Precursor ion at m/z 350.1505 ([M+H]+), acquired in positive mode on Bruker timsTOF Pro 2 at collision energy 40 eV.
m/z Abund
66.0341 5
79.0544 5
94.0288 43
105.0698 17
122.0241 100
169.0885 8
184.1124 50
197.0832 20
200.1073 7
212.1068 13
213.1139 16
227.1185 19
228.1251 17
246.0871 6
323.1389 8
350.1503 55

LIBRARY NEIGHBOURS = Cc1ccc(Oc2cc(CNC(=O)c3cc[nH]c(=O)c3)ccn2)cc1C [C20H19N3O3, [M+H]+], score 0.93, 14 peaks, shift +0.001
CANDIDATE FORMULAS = C13H24F4NO3P (+0.7 ppm), C20H19N3O3 (+1.7 ppm), C10H17F2N9O3 (+2.8 ppm); 66 CHNOPSFCl formulas within 10 ppm
FORMULA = C20H19N3O3
SMILES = c1(Oc2cc(CNC(=O)c3cc[nH]c(=O)c3)ccn2)cccc(C)c1C
